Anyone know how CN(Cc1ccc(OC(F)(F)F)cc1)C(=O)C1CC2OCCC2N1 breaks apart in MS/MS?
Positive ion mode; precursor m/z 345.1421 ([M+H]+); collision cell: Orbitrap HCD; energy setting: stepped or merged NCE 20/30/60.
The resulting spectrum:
[84.0805]=3 [94.0648]=56 [95.0488]=3 [112.0755]=100 [175.0366]=16 [206.0790]=16 [286.1056]=2 [345.1422]=16
